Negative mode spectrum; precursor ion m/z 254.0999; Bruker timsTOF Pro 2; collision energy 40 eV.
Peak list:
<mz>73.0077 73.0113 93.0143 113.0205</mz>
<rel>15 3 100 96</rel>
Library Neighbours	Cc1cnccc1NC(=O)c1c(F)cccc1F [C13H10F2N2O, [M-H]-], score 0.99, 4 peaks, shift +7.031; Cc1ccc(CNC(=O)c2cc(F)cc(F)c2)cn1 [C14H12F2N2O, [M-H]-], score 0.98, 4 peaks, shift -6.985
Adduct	[M-H]-
Formula	C13H15F2NO2
Fragments	113.0205 C6H3F2-, 93.0143 C6H2F-, 73.0077 C6H-
Smiles	O=C(NC1CCC(O)CC1)c1cc(F)cc(F)c1
